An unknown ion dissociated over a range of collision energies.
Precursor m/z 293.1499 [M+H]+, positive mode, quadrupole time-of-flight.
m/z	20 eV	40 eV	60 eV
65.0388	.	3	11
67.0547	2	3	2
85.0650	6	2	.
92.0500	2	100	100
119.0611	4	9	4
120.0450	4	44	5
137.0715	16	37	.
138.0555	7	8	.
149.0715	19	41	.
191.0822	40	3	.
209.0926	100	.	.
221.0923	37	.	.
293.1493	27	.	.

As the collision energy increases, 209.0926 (C10H13N2O3+) gives way to 92.0500 (C6H6N+) as the dominant ion.
formula: C15H20N2O4
smiles: Cc1cccc(C(=O)N(CCC(=O)O)C2CCOCC2)n1
name: 3-[1-(6-methylpyridin-2-yl)-N-(oxan-4-yl)formamido]propanoic acid
